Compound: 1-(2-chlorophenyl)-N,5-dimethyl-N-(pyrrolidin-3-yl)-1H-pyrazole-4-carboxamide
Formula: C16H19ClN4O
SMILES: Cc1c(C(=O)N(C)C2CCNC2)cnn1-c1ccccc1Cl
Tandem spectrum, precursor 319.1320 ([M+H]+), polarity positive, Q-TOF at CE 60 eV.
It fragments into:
strong (>30%): 219.032 184.064 164.027 156.068 155.061 152.027 150.011 128.050 111.000
medium (5-30%): 191.037 183.057 179.011 167.038 123.001 101.039
Collision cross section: 180.1
